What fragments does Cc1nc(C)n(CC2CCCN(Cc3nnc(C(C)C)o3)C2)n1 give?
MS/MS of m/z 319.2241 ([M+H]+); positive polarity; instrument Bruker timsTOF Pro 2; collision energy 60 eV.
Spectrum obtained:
**HIGH, > 30 %** 110.097 [C7H12N+]
**MID, 5–30 %** 77.039 [C6H5+]; 79.054 [C6H7+]; 81.069 [C6H9+]; 82.065 [C5H8N+]; 94.065 [C6H8N+]; 95.061 [C5H7N2+]; 95.073 [C6H9N+]; 98.071 [C4H8N3+]; 108.081 [C7H10N+]; 136.087 [C7H10N3+]; 150.103 [C8H12N3+]; 164.119 [C9H14N3+]
**LOW, ≤ 5 %** 67.054 [C5H7+]; 69.045 [C3H5N2+]; 80.049 [C5H6N+]
Collision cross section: 173.7
